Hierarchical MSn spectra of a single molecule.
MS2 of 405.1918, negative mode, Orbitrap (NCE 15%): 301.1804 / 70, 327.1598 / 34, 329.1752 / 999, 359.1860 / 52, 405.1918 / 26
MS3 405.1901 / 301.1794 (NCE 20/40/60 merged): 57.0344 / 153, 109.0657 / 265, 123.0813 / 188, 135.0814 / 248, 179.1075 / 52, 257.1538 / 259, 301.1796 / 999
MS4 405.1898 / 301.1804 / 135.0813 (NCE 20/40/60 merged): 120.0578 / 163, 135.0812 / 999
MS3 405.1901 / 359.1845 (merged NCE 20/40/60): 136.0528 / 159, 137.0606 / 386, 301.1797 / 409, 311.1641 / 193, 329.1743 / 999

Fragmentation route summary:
C22H29O7-, minus C3H4O4 gives C19H25O3-, minus C10H14O2 gives C9H11O-
C22H29O7-, minus CH2O2 gives C21H27O5-
Adduct: [M+HCOO]-
Formula: C21H28O5
Np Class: Terpenoids / Steroids / Pregnane steroids
Smiles: CC12CCC(=O)C=C1CCC1C2C(=O)CC2(C)C1CCC2(O)C(=O)CO
Name: cortisone
Main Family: Hominidae
